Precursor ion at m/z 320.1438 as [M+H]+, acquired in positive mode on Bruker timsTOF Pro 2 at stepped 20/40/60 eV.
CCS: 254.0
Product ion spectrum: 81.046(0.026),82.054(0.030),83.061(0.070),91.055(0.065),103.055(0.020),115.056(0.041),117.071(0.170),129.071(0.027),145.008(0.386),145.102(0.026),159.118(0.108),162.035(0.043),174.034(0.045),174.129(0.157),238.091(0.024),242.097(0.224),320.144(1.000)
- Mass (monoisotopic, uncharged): 319.1354
- Precursor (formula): C16H22N3O2S+
- Losses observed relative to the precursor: C6H6 (benzene) to 242.097
- Which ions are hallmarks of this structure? 91.055 = benzyl/tropylium
- What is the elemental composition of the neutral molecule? C16H21N3O2S
- Can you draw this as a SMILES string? Cn1cc(S(=O)(=O)N2CC(C)(C)CC2c2ccccc2)cn1
